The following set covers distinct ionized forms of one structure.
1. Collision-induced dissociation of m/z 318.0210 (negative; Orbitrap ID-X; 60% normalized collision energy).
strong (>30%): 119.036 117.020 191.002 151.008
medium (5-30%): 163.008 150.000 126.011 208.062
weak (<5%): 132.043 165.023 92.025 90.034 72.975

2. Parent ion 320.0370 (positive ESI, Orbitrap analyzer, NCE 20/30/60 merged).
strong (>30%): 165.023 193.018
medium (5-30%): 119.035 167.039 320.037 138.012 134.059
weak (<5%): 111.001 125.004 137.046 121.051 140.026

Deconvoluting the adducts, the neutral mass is 319.0283 from 318.0210 as [M-H]-; 319.0297 from 320.0370 as [M+H]+.
{"formula": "C13H10ClN5OS", "fragments": "from the [M-H]- precursor, 150.000 C5H2N4S-, 126.011 C6H5ClN-, 119.036 C5H3N4-, 117.020 C5HN4-, 90.034 C6H4N-", "smiles": "O=C(CSc1ncnc2nc[nH]c12)Nc1ccccc1Cl"}
